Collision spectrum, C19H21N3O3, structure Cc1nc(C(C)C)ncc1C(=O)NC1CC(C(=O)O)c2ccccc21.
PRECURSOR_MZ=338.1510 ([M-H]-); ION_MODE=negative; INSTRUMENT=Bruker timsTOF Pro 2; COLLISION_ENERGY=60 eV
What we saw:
135.093 999 [C8H11N2-] / 133.076 101 [C8H9N2-] / 119.060 47 [C7H7N2-] / 115.055 142 [C9H7-] / 107.062 59 / 106.054 29 / 93.046 62 [C5H5N2-]
